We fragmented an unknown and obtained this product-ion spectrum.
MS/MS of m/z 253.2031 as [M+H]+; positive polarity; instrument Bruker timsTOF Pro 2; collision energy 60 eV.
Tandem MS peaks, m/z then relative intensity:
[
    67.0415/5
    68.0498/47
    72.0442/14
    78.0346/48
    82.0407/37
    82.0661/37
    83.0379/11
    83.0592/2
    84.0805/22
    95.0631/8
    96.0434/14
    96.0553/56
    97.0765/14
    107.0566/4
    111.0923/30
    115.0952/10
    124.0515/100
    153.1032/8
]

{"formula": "C13H24N4O", "smiles": "c1(CCC(=O)N(CC)CC(CC)CC)c[nH]nn1"}
